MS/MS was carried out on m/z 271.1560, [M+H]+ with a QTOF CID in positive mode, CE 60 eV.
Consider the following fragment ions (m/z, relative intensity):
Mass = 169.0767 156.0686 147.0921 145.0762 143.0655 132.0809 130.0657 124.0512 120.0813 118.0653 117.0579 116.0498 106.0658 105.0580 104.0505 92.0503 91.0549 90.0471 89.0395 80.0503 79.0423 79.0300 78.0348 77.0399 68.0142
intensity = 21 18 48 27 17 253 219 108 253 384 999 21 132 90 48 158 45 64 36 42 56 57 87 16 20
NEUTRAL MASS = 270.1481
PRECURSOR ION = C15H19N4O+
FRAGMENTS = 132.0809 C9H10N+, 118.0653 C8H8N+, 117.0579 C8H7N+
FORMULA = C15H18N4O
GROUPS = aniline nitrogen; pyridine; pyrrolidine; pyrimidine
SMILES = CCOc1cc(N2CCC(c3ccccn3)C2)ncn1
NAME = 4-ethoxy-6-[3-(pyridin-2-yl)pyrrolidin-1-yl]pyrimidine
